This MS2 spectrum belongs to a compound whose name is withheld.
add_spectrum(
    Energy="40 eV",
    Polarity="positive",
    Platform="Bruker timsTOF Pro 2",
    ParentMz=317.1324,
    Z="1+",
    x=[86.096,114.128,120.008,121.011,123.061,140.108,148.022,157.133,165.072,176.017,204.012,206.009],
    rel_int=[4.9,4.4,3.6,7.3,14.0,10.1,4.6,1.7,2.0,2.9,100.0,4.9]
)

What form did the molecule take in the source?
[M+H]+
Proposed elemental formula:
C17H20N2O2S
Which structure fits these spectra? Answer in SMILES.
C1(CC)CCCCN1C(=O)c1ccc(-c2cccs2)[nH]c1=O
